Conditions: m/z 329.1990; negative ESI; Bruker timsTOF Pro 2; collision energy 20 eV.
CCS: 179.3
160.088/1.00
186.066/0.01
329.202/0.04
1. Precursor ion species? [M-H]-
2. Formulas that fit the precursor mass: C18H26N4O2 (+2.1 ppm), C16H31N2O3P (-2.9 ppm), C12H28F2N4O4 (-4.8 ppm); 19 CHNOPSFCl formulas within 10 ppm
3. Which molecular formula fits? C18H26N4O2
4. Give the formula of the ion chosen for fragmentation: C18H25N4O2-
5. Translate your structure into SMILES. Cc1cccc2[nH]c(CNC(=O)NCCCC3CCCCO3)nc12
